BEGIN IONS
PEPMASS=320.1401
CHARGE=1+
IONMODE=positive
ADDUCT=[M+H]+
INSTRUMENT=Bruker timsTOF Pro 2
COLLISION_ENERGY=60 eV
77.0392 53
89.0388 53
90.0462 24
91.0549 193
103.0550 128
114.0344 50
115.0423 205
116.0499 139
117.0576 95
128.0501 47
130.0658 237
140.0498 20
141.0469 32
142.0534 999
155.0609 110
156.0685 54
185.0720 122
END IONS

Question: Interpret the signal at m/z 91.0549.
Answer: C7H7+
Question: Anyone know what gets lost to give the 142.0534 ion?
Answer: C10H12NO2
Question: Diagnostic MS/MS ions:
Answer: 77.0392 = phenyl
Question: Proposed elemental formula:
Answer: C19H17N3O2
Question: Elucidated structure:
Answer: Cc1cccc(-n2ccc(=O)c(C(=O)Nc3ccccc3C)n2)c1
